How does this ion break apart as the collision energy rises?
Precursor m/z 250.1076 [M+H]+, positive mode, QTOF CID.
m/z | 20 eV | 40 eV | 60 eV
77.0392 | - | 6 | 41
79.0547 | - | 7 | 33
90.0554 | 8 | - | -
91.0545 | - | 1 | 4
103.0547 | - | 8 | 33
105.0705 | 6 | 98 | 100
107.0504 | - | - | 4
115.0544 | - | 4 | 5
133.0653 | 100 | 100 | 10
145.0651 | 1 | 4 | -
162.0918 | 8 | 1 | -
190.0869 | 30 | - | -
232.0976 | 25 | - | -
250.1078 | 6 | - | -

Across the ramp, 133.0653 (C9H9O+) is the base peak at the low end and 105.0705 (C8H9+) at the high end.
{"fragments": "232.0976 C13H14NO3+; 190.0869 C11H12NO2+; 133.0653 C9H9O+; 105.0705 C8H9+; 103.0547 C8H7+; 79.0547 C6H7+; 77.0392 C6H5+", "formula": "C13H15NO4", "smiles": "O=C(O)CCNC(=O)C1CCOc2ccccc21"}
